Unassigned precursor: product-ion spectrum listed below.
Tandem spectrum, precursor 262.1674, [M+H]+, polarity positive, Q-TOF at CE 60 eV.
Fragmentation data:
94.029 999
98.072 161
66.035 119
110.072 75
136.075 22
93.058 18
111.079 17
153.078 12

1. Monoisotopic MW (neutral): 261.1590
2. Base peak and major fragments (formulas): 98.072 C4H8N3+, 94.029 C5H4NO+, 66.035 C4H4N+
3. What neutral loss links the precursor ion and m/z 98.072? C9H12N2O
4. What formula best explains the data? C13H19N5O
5. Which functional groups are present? amide
6. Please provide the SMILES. Cc1nnc(CNC(=O)c2cccn2C(C)C)n1C
